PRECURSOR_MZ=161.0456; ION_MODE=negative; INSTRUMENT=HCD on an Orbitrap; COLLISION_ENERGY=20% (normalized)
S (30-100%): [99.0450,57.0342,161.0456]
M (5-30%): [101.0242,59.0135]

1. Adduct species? [M-H]-
2. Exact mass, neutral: 162.0528
3. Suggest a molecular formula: C6H10O5
4. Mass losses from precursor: C2H4O2 (acetic acid) to 101.0242
5. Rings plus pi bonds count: 2
6. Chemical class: Lipids and lipid-like molecules > Fatty Acyls > Fatty acids and conjugates
7. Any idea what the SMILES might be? CC(O)(CC(=O)O)CC(=O)O
8. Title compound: Meglutol
